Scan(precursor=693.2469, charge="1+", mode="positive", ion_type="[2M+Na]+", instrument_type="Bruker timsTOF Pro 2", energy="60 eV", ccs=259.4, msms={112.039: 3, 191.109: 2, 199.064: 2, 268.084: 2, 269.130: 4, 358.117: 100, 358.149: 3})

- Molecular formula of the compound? C16H18FN3O4
- Major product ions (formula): 358.117 C16H18FN3NaO4+
- SMILES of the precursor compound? CC(=O)NC(Cc1c[nH]c2cc(F)ccc12)C(=O)NCCC(=O)O
